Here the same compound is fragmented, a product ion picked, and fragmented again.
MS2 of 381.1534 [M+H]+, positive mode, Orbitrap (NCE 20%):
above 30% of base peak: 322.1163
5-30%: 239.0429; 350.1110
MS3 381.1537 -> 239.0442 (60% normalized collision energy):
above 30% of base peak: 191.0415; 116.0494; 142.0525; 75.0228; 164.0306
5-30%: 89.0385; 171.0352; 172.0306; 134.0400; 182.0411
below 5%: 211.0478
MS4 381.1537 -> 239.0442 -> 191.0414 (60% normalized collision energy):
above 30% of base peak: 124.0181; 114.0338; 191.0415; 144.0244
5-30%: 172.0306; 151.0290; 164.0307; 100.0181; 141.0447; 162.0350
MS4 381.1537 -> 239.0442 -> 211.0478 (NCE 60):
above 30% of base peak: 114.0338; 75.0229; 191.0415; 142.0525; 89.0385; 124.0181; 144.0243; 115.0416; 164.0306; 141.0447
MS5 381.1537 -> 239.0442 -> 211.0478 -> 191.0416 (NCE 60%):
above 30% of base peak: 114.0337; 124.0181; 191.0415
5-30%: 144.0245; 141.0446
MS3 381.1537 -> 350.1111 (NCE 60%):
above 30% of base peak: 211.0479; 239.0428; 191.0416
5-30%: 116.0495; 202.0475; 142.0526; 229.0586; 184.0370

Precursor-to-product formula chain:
C18H20F3N4O2+ -(C7H14N2O)-> C11H6F3N2O+ -(CHFO)-> C10H5F2N2+
C18H20F3N4O2+ -(C7H14N2O)-> C11H6F3N2O+ -(CO)-> C10H6F3N2+ -(FH)-> C10H5F2N2+
C18H20F3N4O2+ -(CH5N)-> C17H15F3N3O2+
1. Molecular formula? C18H19F3N4O2
2. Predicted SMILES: CNC(=O)C1(NC(=O)c2cccc(-n3nccc3C(F)(F)F)c2)CCCC1
